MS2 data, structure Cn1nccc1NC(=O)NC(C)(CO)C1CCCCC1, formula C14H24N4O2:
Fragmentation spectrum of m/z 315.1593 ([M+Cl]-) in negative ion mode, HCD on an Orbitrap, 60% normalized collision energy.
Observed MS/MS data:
+++ [>30%]: [41.9981 [CNO-],96.0561 [C4H6N3-]]
++ [5-30%]: [81.0327 [C3H3N3-]]
